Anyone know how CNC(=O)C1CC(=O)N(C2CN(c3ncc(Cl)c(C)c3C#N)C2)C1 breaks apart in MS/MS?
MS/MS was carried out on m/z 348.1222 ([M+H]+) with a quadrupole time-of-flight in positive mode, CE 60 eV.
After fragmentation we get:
strong (>30%): 206.048 [C10H9ClN3+] 180.033 [C8H7ClN3+] 167.025 153.022 [C7H6ClN2+] 151.006 [C7H4ClN2+] 126.011 [C6H5ClN+] 123.995 [C6H3ClN+] 118.053 [C7H6N2+] 117.045 [C7H5N2+] 115.029 [C7H3N2+]
medium (5-30%): 205.040 204.033 [C10H7ClN3+] 191.025 179.037 [C9H8ClN2+] 178.022 171.079 170.072 [C10H8N3+] 144.062 126.055 [C6H8NO2+] 90.035 [C6H4N+]
